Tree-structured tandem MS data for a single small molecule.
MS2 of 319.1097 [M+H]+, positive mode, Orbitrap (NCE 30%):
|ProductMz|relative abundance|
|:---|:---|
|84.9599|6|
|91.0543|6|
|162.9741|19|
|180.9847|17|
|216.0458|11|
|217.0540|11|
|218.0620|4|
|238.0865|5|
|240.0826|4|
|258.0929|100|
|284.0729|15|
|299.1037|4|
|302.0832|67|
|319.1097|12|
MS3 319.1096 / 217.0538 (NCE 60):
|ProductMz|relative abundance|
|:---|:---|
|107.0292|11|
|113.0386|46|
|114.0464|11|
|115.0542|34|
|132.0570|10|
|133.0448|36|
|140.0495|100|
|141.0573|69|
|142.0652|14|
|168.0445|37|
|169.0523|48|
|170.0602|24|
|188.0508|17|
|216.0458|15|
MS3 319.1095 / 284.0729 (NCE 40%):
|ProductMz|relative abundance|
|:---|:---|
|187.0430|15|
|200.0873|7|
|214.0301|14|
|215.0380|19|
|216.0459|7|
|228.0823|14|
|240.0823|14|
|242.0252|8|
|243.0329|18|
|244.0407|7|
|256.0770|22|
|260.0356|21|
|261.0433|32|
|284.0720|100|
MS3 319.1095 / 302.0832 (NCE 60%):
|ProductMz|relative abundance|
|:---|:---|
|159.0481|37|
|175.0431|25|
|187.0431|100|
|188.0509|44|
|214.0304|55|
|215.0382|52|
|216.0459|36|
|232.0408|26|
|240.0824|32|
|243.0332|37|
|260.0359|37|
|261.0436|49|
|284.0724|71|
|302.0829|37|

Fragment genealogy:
C16H16FN2O4+, minus C4H8NO2 gives C12H8FNO2+
C16H16FN2O4+, minus H5NO gives C16H11FNO3+
C16H16FN2O4+, minus H3N gives C16H13FNO4+
Q: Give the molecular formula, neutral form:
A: C16H15FN2O4
Q: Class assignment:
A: Quinolines and derivatives / Quinoline carboxylic acids
Q: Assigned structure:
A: CC1COc2c(C3(N)CC3)c(F)cc3c(=O)c(C(=O)O)cn1c23
Q: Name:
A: Pazufloxacin
